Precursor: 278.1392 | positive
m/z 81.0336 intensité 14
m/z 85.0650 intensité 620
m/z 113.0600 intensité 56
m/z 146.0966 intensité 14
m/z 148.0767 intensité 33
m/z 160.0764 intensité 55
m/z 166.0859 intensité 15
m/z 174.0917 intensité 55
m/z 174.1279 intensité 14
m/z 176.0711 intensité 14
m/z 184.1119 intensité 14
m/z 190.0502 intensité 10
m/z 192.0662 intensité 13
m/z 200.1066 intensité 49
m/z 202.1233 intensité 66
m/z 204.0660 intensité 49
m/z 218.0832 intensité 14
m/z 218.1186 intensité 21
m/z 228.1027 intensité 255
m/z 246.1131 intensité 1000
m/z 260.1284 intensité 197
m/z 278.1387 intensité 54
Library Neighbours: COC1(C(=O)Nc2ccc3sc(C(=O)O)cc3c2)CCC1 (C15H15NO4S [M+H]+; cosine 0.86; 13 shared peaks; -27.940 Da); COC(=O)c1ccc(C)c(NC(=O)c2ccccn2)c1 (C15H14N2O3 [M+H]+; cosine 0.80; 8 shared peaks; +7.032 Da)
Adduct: [M+H]+
Candidate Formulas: C15H19NO4 (+1.9 ppm), C12H20FNO5 (-2.3 ppm), C13H24FNS2 (-5.4 ppm), C15H20ClN3 (-9.6 ppm); 15 CHNOPSFCl formulas within 10 ppm
Formula: C15H19NO4
Precursor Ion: C15H20NO4+
Fragments: 246.1131 C14H16NO3+; 228.1027 C14H14NO2+; 85.0650 C5H9O+
Neutral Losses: CH4O (methanol) to 246.1131
Groups: carboxylic acid; amide; methoxy; benzene ring
Smiles: COC1(C(=O)Nc2cc(C(=O)O)c(C)cc2C)CCC1
Name: 5-(1-methoxycyclobutaneamido)-2,4-dimethylbenzoic acid
Instrument: Bruker timsTOF Pro 2
Collision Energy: 20 eV
Ccs: 166.7
